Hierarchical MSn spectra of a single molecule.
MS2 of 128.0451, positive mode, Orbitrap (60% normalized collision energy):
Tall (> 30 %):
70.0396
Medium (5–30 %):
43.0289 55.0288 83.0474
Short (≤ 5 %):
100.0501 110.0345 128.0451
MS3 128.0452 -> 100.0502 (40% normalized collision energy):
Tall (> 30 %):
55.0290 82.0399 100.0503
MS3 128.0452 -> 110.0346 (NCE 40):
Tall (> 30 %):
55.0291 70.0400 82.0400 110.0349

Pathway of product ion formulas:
C4H6N3O2+ -(CO)-> C3H6N3O+
C4H6N3O2+ -(H2O)-> C4H4N3O+
1. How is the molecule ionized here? [M+H]+
2. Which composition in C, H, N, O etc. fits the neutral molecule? C4H5N3O2
3. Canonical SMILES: O=C(O)Cn1cnnc1
